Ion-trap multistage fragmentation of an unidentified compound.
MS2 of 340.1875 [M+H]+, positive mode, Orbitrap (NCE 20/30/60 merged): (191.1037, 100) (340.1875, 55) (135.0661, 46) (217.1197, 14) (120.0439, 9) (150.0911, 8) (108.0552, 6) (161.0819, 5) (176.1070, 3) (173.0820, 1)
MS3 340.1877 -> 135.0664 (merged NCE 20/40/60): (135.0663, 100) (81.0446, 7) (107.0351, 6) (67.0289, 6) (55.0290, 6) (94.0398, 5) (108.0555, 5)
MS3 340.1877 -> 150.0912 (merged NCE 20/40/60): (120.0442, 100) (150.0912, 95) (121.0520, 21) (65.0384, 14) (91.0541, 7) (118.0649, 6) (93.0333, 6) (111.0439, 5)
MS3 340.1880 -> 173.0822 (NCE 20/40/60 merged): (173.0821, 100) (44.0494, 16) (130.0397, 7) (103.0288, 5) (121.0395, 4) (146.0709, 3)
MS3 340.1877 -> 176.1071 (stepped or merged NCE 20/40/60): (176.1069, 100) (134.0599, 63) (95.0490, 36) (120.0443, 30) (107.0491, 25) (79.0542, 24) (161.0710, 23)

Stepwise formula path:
C17H22N7O+ -(C8H10N6)-> C9H12NO+
C17H22N7O+ -(C6H8N6)-> C11H14NO+
Suggest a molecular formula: C17H21N7O
Structure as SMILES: CCn1nnc2c(N3CCN(c4ccccc4OC)CC3)ncnc21
